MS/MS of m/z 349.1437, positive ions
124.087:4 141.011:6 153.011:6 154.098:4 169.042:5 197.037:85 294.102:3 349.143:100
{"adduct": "[M+H]+", "candidate_formulas": "C14H22ClFN4O3 (-0.1 ppm), C17H21ClN4O2 (+3.2 ppm), C9H26Cl2N8S (-4.0 ppm), C13H27Cl2FN2O3 (-5.3 ppm); 82 CHNOPSFCl formulas within 10 ppm", "formula": "C17H21ClN4O2", "fragments": "197.037 C10H10ClO2+; 169.042 C9H10ClO+; 153.011 C8H6ClO+; 141.011 C7H6ClO+; 124.087 C6H10N3+", "rdbe": "9", "smiles": "C(C)COc1ccc(Cl)cc1C(=O)N1CC(n2nc(C)nc2C)C1", "instrument": "Bruker timsTOF Pro 2", "collision_energy": "20 eV", "ccs": "191.1"}
